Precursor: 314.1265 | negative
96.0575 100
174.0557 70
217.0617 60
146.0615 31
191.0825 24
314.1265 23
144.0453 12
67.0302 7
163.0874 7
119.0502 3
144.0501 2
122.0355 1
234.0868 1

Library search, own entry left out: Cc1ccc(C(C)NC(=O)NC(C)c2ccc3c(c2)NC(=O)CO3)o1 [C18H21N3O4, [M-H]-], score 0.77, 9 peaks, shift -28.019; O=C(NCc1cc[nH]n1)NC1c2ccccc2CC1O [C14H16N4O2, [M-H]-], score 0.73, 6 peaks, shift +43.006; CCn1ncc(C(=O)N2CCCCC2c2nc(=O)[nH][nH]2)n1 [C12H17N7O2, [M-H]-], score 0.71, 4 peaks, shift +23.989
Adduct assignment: [M-H]-
Which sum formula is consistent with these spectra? C15H17N5O3
Predicted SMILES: CC(NC(=O)NCc1cc[nH]n1)c1ccc2c(c1)NC(=O)CO2
Instrument: Bruker timsTOF Pro 2
Collision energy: stepped 20/40/60 eV
Collision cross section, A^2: 170.6
